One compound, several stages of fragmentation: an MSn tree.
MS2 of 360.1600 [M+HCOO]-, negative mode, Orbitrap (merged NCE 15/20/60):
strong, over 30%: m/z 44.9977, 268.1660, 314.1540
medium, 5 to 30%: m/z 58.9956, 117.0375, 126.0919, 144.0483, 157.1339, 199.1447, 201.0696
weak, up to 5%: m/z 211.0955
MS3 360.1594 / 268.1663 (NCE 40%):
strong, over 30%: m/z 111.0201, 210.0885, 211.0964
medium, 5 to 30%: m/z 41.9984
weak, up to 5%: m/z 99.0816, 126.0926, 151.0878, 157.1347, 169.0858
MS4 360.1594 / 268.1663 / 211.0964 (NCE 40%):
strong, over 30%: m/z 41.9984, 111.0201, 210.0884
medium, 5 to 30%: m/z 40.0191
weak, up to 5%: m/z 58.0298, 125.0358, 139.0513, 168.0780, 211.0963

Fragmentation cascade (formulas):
C15H26N3O5S-, minus C2H4O2S gives C13H22N3O3-, minus C4H9 gives C9H13N3O3-
What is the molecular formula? C14H25N3O3S
Proposed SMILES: CC(=O)NCCCNC(=O)C1CSCN1C(=O)C(C)(C)C
